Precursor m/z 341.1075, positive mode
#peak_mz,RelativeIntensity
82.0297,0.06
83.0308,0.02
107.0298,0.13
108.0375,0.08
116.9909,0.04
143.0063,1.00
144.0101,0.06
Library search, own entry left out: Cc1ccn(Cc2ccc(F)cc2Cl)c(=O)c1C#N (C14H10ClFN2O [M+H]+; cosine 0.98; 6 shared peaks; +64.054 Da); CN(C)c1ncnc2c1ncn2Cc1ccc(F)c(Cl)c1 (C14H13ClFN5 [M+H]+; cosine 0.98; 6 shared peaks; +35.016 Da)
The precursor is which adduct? [M+H]+
Neutral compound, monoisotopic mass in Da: 340.0990
Formula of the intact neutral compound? C16H18ClFN2O3
Key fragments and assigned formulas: 143.0063 C7H5ClF+, 108.0375 C7H5F+, 107.0298 C7H4F+
What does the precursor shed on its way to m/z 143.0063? C9H14N2O3
Substructure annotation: amide; methoxy; benzene ring; aryl fluoride; aryl chloride
Proposed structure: C(c1ccc(F)cc1Cl)N(CCOC)C(=O)c1c(C)noc1C
Instrument: Bruker timsTOF Pro 2
Collision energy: 60 eV
